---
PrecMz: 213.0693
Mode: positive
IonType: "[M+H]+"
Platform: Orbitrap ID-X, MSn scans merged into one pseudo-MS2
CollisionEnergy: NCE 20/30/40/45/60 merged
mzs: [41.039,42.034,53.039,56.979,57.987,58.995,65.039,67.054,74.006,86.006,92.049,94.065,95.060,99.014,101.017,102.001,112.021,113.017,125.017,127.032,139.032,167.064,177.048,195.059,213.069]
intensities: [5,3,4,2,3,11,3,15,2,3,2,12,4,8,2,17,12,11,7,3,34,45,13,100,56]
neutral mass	212.0619
formula	C9H12N2O2S
neutral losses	H2O (water) to 195.059; H4O2 (two waters) to 177.048; CH2O2 (formic acid (or H2O + CO)) to 167.064
groups	carboxylic acid, piperidine, thiazole
smiles	C1CCC(C(=O)O)CN1c1nccs1
